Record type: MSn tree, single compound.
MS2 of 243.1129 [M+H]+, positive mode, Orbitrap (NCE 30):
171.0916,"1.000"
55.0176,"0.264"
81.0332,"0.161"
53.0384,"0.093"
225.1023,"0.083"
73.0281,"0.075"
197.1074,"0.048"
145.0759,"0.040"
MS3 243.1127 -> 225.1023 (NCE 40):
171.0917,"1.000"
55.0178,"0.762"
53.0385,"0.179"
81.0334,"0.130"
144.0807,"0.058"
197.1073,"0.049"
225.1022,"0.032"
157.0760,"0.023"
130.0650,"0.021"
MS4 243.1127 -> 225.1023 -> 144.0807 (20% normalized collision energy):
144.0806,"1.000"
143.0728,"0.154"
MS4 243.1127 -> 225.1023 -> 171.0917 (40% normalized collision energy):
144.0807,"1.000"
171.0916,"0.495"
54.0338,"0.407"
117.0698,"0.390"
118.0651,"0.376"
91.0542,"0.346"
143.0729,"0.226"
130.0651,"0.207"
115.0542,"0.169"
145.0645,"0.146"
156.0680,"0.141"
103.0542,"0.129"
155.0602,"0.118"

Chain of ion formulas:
C14H15N2O2+ -(H2O)-> C14H13N2O+ -(C3H2O)-> C11H11N2+
Formula	C14H14N2O2
Smiles	O=C(O)C1CCC1n1cc(-c2ccccc2)cn1
